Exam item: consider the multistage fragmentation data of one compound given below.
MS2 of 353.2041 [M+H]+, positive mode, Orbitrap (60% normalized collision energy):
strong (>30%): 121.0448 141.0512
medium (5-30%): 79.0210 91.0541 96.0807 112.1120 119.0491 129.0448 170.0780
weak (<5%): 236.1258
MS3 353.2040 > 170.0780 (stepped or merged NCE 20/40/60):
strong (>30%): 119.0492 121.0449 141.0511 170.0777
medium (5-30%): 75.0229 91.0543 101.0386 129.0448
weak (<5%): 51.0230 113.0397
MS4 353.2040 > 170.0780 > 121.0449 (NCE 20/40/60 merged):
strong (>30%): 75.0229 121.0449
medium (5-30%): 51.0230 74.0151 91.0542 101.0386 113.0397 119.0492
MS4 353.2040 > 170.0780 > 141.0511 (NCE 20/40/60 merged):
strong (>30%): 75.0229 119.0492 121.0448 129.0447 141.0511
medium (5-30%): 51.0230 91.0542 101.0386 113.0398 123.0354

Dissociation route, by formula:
C19H27F2N2O2+ -(C10H17NO2)-> C9H10F2N+ -(CH4FN)-> C8H6F+
C19H27F2N2O2+ -(C10H17NO2)-> C9H10F2N+ -(CH3N)-> C8H7F2+
formula	C19H26F2N2O2
smiles	CCN1CC2(CCN(CCc3cc(F)ccc3F)CC2)OC(C)C1=O
